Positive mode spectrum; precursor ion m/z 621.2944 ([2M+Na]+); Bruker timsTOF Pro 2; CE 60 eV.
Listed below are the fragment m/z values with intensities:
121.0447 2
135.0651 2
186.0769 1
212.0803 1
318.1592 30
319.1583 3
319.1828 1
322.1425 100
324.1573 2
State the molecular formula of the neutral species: C18H21NO3. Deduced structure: CC1CN(C(=O)COc2ccc3ccccc3c2)CC(C)O1.
